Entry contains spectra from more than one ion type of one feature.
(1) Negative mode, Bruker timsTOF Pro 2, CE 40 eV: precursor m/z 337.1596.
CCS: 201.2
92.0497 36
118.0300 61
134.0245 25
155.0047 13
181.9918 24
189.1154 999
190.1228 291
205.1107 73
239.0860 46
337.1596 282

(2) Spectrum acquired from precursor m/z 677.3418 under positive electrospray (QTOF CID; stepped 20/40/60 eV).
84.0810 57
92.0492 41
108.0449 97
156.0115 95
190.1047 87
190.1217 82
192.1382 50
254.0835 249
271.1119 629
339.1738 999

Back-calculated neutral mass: 338.1669 from 337.1596 as [M-H]-; 338.1673 from 677.3418 as [2M+H]+.
Which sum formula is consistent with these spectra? C17H26N2O3S. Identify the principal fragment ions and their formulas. from the [2M+H]+ precursor, 339.1738 C17H27N2O3S+, 254.0835 C12H16NO3S+, 190.1217 C12H16NO+, 156.0115 C6H6NO2S+, 84.0810 C5H10N+. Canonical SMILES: CC(C)CCC(=O)Nc1ccc(S(=O)(=O)NC2CCCC2)cc1.
